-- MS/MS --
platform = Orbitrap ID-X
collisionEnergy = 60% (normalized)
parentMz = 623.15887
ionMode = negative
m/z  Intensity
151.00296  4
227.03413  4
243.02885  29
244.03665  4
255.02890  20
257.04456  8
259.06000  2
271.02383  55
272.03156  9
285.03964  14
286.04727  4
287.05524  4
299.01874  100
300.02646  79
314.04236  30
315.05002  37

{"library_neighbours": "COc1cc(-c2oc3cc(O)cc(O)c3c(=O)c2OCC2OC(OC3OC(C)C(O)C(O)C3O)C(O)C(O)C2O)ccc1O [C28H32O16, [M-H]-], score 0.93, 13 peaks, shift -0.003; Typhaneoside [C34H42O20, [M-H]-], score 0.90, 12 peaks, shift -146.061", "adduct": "[M-H]-", "formula": "C28H32O16", "precursor_ion": "C28H31O16-", "smiles": "C1(O)C(C)OC(OCC2OC(Oc3c(-c4ccc(O)c(OC)c4)oc4cc(O)cc(O)c4c3=O)C(O)C(O)C2O)C(O)C1O", "reported_from": "Calendula officinalis, Ginkgo biloba, Artemisia capillaris, Nitraria retusa and others"}
